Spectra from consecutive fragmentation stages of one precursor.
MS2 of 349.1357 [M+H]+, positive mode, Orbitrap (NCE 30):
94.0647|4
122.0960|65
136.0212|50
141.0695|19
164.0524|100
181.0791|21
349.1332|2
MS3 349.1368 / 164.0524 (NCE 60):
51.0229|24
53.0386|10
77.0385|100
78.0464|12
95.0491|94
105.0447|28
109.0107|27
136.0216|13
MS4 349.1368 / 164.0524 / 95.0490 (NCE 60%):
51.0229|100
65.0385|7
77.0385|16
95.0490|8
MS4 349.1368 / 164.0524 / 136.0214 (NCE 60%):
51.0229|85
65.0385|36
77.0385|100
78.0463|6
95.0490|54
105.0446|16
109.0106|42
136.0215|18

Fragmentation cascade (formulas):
C21H21N2OS+, minus C12H11NO gives C9H10NS+, minus C2H4 gives C7H6NS+
{"formula": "C21H20N2OS", "name": "N-ethyl-N'-(1-naphthylacetyl)-N-phenylthiourea", "smiles": "CCN(C(=S)NC(=O)Cc1cccc2ccccc12)c1ccccc1"}
